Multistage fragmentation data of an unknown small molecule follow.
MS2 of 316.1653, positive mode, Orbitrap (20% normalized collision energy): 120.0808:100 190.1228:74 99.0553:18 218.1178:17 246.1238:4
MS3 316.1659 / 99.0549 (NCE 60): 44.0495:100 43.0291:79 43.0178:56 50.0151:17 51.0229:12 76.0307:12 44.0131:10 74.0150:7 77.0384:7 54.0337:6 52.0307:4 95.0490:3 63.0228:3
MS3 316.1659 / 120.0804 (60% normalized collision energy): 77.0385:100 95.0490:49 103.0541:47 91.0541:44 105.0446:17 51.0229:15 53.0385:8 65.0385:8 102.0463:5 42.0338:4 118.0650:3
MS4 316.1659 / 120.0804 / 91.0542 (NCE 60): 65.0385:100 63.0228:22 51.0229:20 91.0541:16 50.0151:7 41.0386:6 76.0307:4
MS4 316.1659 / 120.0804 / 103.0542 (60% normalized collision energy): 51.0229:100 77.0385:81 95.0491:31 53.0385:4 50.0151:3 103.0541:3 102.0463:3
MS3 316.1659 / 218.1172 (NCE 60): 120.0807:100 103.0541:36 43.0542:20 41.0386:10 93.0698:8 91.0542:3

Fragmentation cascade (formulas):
C17H22N3O3+, minus C13H15NO2 gives C4H7N2O+
C17H22N3O3+, minus C9H12N2O3 gives C8H10N+, minus CH3N gives C7H7+
C17H22N3O3+, minus C9H12N2O3 gives C8H10N+, minus H3N gives C8H7+
C17H22N3O3+, minus C4H6N2O gives C13H16NO2+
ADDUCT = [M+H]+
FORMULA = C17H21N3O3
SMILES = Cc1cc(NC(=O)C(Cc2ccccc2)NC(=O)C(C)C)no1
